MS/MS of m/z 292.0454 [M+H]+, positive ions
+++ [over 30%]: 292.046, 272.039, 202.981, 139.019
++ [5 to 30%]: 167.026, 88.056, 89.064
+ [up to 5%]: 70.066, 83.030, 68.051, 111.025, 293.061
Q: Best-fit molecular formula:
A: C11H11F2NO4S
Q: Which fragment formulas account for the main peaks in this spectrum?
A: 272.039 C11H11FNO4S+, 202.981 C7H4FO4S+, 139.019 C7H4FO2+, 89.064 C4H8FN+, 88.056 C4H7FN+
Q: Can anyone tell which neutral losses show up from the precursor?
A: FH (hydrogen fluoride) to 272.039
Q: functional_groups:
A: carboxylic acid; sulfonamide; benzene ring; pyrrolidine; aryl fluoride
Q: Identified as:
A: 2-fluoro-4-{[(3R)-3-fluoropyrrolidin-1-yl]sulfonyl}benzoic acid
Q: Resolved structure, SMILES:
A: O=C(O)c1ccc(S(=O)(=O)N2CCC(F)C2)cc1F
Q: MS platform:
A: Bruker timsTOF Pro 2
Q: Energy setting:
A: 20 eV
Q: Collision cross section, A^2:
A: 158.6
